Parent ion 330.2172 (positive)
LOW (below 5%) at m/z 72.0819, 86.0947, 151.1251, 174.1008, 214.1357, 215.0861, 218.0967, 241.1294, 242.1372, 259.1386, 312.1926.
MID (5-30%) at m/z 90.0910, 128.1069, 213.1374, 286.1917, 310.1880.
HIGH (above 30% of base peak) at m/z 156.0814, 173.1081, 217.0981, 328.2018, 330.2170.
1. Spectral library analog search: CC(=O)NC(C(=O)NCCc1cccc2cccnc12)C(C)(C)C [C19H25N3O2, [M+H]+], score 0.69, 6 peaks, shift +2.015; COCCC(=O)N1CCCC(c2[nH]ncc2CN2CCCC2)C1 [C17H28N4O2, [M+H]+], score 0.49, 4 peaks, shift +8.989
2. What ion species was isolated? [M+H]+
3. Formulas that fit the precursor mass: C19H27N3O2 (-1.2 ppm), C12H24FN9O (+3.5 ppm), C15H23N9 (+6.9 ppm); 18 CHNOPSFCl formulas within 10 ppm
4. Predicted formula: C19H27N3O2
5. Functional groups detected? amide; alcohol; aniline nitrogen; nitrile; benzene ring
6. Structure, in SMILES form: CCC(CO)NC(=O)Cc1ccc(NC2CCCC(C#N)C2)cc1
7. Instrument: Bruker timsTOF Pro 2
8. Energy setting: 20 eV
9. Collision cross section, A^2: 181.0
